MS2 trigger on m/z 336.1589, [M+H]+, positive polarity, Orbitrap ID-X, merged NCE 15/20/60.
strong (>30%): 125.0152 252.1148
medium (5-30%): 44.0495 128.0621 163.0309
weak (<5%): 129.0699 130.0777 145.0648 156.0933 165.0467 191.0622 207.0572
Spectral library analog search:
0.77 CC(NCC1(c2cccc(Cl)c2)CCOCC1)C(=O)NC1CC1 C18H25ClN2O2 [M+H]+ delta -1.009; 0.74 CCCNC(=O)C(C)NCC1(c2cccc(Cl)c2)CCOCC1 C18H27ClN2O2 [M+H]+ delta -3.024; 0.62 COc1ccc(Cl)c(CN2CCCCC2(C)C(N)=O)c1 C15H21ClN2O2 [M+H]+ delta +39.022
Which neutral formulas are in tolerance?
C19H23F2NS (-0.9 ppm), C16H22ClN5O (+1.0 ppm), C21H21NO3 (-1.6 ppm), C14H18FN7O2 (+3.1 ppm), C14H21N7OS (-3.6 ppm); 24 CHNOPSFCl formulas within 5 ppm
Give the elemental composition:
C16H22ClN5O
Interpreted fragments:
252.1148 C14H19ClNO+, 125.0152 C7H6Cl+, 44.0495 C2H6N+
Best-matching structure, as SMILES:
CC(NCC1(c2ccc(Cl)cc2)CCOCC1)c1nnnn1C
